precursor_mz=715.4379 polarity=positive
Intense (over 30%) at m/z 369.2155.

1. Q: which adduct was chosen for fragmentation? [2M+Na]+
2. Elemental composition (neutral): C20H30N2O3
3. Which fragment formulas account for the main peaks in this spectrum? 369.2155 C20H30N2NaO3+
4. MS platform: Bruker timsTOF Pro 2
5. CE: 20/40/60 eV combined
6. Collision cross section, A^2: 265.8
